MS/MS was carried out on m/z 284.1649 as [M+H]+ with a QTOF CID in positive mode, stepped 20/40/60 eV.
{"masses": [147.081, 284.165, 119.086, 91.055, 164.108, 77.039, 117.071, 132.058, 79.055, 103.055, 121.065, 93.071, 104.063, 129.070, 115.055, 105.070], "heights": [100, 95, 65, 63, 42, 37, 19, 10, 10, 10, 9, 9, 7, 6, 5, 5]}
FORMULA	C18H21NO2
SMILES	Oc1cc(CNC2CCCc3ccccc32)ccc1OC
